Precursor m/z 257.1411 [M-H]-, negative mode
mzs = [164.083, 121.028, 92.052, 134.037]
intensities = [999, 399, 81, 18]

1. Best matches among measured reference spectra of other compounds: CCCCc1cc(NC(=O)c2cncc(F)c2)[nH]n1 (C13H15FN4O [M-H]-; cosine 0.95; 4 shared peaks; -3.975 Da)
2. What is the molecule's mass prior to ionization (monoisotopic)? 258.1481
3. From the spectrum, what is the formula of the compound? C14H18N4O
4. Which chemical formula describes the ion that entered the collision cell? C14H17N4O-
5. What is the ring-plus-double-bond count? 8
6. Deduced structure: CCCCc1cc(NC(=O)c2cncc(C)c2)[nH]n1
7. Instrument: Bruker timsTOF Pro 2
8. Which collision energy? 40 eV
9. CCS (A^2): 169.6
